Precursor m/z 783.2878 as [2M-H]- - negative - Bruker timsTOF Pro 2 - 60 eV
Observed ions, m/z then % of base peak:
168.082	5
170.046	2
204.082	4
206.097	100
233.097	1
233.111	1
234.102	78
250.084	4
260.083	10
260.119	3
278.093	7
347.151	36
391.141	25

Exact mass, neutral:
392.1485
Suggest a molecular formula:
C21H20N4O4
Structure, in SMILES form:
c1ccccc1-c1ccc(-n2nnc(C(=O)N3CCOCC3C(=O)O)c2C)cc1
Proper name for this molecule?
4-(1-{[1,1'-biphenyl]-4-yl}-5-methyl-1H-1,2,3-triazole-4-carbonyl)morpholine-3-carboxylic acid
